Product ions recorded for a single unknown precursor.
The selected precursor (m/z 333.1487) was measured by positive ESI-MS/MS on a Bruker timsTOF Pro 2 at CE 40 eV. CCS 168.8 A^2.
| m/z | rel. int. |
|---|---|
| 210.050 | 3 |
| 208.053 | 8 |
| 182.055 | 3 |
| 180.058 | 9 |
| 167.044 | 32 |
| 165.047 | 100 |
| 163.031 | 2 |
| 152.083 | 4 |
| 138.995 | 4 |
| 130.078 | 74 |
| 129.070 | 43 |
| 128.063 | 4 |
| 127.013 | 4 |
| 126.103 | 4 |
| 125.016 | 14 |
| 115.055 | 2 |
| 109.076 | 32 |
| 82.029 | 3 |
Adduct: [M+H]+
Neutral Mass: 332.1404
Diagnostic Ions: 125.016 = chlorobenzyl
Formula: C17H21ClN4O
Rdbe: 9
Smiles: Cn1cc(CCNC(=O)N2CCCC2c2cccc(Cl)c2)cn1
Name: 2-(3-chlorophenyl)-N-[2-(1-methyl-1H-pyrazol-4-yl)ethyl]pyrrolidine-1-carboxamide
